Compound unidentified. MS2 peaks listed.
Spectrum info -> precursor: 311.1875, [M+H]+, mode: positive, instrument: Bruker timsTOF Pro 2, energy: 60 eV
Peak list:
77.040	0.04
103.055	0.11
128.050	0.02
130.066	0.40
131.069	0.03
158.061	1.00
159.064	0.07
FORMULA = C18H22N4O
SMILES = Cc1[nH]c2ccccc2c1C(=O)NCC(C)Cn1ccnc1C
